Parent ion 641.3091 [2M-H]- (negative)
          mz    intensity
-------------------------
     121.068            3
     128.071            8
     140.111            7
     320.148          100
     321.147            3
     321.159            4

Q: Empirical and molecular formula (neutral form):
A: C17H23NO5
Q: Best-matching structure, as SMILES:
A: COc1cccc(COC(C)C(=O)N2CCCCC2C(=O)O)c1
Q: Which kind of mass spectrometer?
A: Bruker timsTOF Pro 2
Q: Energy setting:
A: stepped 20/40/60 eV
Q: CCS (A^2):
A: 246.5
